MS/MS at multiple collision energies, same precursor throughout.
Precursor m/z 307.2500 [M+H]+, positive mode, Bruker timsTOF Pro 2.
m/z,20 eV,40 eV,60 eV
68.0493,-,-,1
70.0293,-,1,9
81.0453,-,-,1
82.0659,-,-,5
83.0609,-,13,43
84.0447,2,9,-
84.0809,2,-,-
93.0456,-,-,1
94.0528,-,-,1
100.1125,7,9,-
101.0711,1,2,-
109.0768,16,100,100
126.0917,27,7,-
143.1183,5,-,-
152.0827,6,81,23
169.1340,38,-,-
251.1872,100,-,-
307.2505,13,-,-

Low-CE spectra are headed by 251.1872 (C13H23N4O+); high-CE spectra are headed by 109.0768 (C6H9N2+).
- Major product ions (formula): 251.1872 C13H23N4O+; 169.1340 C9H17N2O+; 152.0827 C7H10N3O+; 126.0917 C7H12NO+; 109.0768 C6H9N2+; 83.0609 C4H7N2+
- Elemental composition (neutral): C17H30N4O
- Canonical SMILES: Cc1nn(C(C)(C)C)cc1C(C)NC(=O)N(C(C)C)C1CC1
